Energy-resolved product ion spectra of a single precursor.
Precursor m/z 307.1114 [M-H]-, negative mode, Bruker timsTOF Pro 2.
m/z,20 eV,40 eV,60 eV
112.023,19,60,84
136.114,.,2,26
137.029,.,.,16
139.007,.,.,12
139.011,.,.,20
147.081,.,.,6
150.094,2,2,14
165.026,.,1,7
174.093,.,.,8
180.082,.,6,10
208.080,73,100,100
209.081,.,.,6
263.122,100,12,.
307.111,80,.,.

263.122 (C14H19N2OS-) rules the low-energy spectrum, and 208.080 (C11H14NOS-) rules the high-energy one.
1. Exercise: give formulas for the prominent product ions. 263.122 C14H19N2OS-; 208.080 C11H14NOS-; 139.011 C6H5NOS-; 136.114 C9H14N-; 112.023 C5H6NS-
2. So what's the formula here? C15H20N2O3S
3. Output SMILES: CCc1ncc(C(=O)N2C(C(=O)O)CC3CCCCC32)s1
4. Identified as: 1-(2-ethyl-1,3-thiazole-5-carbonyl)-octahydro-1H-indole-2-carboxylic acid
